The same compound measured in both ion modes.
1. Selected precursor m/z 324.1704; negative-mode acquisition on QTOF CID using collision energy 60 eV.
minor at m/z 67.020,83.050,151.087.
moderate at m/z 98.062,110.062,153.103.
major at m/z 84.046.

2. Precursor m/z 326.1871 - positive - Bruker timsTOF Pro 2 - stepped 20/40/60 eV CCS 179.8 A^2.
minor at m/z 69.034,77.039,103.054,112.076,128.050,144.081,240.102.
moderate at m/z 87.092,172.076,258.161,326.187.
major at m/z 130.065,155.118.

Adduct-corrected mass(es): 325.1777 from 324.1704 as [M-H]-; 325.1798 from 326.1871 as [M+H]+.
What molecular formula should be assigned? C19H23N3O2
Main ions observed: from the [M+H]+ precursor, 258.161 C15H20N3O+; 172.076 C11H10NO+; 155.118 C8H15N2O+; 130.065 C9H8N+; 87.092 C4H11N2+
SMILES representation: c1ccc2[nH]cc(CCC(=O)N3CCN(C(=O)C4CC4)CC3)c2c1
